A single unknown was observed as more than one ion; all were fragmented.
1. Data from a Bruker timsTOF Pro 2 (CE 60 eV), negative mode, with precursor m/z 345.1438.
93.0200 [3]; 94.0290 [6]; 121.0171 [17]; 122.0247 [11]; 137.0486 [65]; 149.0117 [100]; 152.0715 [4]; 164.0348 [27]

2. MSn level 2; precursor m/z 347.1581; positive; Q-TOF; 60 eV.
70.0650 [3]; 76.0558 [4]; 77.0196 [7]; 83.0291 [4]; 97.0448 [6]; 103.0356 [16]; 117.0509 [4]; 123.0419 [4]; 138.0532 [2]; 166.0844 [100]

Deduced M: 346.1511 from 345.1438 as [M-H]-; 346.1508 from 347.1581 as [M+H]+.
What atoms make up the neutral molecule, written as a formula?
C16H21F3N2O3
Fragment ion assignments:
from the [M-H]- precursor, 164.0348 C8H6NO3-, 152.0715 C8H10NO2-, 137.0486 C7H7NO2-, 94.0290 C5H4NO-, 93.0200 C5H3NO-
Tentative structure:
COc1cc(NC(=O)CN2CCCC(C(F)(F)F)C2)cc(OC)c1
